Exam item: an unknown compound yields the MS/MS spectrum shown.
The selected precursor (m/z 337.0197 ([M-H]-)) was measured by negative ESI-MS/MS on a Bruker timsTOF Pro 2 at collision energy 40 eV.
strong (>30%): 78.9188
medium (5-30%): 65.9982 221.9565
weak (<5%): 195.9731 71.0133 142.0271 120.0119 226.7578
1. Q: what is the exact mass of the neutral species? 338.0266
2. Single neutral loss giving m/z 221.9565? C5H9NO2
3. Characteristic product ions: 78.9188 = bromide
4. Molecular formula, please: C14H15BrN2O3
5. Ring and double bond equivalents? 8
6. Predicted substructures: carboxylic acid, tertiary amine, benzene ring, aryl bromide
7. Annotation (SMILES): CN(CCC(=O)O)Cc1ncc(-c2ccccc2Br)o1
